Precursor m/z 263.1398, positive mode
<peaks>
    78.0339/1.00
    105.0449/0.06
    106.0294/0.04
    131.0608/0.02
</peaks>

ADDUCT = [M+H]+
FORMULA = C14H18N2O3
FRAGMENTS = 106.0294 C6H4NO+, 105.0449 C6H5N2+, 78.0339 C5H4N+
SMILES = COC(=O)C(C)N(C(=O)c1ccccn1)C1CCC1
INSTRUMENT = Bruker timsTOF Pro 2
COLLISION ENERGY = 60 eV
CCS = 158.0
